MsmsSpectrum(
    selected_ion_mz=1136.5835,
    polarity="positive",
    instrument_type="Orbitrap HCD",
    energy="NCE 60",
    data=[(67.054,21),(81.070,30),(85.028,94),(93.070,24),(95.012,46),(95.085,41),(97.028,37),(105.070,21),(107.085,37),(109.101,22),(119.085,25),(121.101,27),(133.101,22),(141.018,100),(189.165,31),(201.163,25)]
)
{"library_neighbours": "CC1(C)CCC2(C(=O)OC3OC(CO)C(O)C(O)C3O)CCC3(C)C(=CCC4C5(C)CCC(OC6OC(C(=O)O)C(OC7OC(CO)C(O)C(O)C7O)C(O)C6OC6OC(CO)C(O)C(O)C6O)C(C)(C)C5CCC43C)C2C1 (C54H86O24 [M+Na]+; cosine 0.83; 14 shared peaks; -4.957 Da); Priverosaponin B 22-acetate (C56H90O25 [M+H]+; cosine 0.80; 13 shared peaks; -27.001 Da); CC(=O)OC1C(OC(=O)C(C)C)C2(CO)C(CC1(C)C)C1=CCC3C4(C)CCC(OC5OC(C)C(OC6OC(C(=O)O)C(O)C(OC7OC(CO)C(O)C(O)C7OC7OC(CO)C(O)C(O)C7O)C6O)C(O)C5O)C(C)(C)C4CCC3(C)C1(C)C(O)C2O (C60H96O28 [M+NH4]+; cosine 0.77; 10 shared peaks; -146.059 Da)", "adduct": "[M+NH4]+", "neutral_mass": "1118.5509", "formula": "C54H86O24", "precursor_ion": "C54H90NO24+", "fragments": "141.018 C6H5O4+; 97.028 C5H5O2+; 95.012 C5H3O2+; 85.028 C4H5O2+; 81.070 C6H9+", "class": "Prenol lipids / Terpene glycosides", "smiles": "C1(CO)OC(OC2C(O)C(OC3CCC4(C)C(CCC5(C)C4CC=C4C6CC(C)(C)CCC6(C(=O)OC6OC(CO)C(O)C(O)C6O)CCC45C)C3(C)C)OC(C(=O)O)C2OC2OC(CO)C(O)C(O)C2O)C(O)C(O)C1O"}
